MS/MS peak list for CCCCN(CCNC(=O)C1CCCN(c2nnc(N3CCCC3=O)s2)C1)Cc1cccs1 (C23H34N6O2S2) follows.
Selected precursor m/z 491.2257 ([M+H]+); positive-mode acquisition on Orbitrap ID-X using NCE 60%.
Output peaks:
# tall (over 30%)
97.0109
# medium (5 to 30%)
251.0977,279.0928
# short (up to 5%)
53.0387,138.0919,277.0772
